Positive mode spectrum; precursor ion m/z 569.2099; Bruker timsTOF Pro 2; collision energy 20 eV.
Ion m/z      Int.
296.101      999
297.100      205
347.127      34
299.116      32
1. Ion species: [2M+Na]+
2. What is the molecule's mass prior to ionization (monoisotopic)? 273.1113
3. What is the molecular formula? C14H15N3O3
4. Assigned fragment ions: 296.101 C14H15N3NaO3+
5. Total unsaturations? 9
